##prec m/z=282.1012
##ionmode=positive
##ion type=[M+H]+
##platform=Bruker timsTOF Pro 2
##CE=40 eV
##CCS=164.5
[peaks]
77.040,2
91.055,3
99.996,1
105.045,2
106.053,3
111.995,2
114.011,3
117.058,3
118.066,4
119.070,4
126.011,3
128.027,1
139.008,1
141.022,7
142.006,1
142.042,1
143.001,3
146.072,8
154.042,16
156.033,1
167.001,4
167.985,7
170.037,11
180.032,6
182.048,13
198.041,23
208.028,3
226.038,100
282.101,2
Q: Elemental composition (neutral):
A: C13H16ClN3O2
Q: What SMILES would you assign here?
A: CCCCn1nc(C)c2c(C(=O)O)c(Cl)c(C)nc21
Q: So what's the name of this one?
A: 1-butyl-5-chloro-3,6-dimethyl-1H-pyrazolo[3,4-b]pyridine-4-carboxylic acid
